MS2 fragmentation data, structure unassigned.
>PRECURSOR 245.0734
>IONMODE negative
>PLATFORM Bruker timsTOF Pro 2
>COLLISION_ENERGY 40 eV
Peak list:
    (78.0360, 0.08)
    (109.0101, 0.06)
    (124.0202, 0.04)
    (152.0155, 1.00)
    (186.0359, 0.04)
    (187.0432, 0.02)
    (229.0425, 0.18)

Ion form [M-H]-; neutral M computed as 245.0734 + 1.0073 = 246.0807.
Of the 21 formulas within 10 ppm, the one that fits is C13H11FN2O2 (+0.9 ppm, RDBE 9).
Assigned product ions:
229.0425 C12H6FN2O2-, loss of CH4
152.0155 C7H3FNO2-, loss of C6H7N
124.0202 C6H3FNO-, loss of C7H7NO
109.0101 C6H2FO-, loss of C7H8N2O
Substructures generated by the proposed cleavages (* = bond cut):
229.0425 *Oc1cc(NC(=O)c2ccncc2)ccc1F
152.0155 *Oc1cc(NC(*)=O)ccc1F
124.0202 *Nc1ccc(F)c(O*)c1
109.0101 *Oc1cc(*)ccc1F
Identified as COc1cc(NC(=O)c2ccncc2)ccc1F (molecular formula C13H11FN2O2).
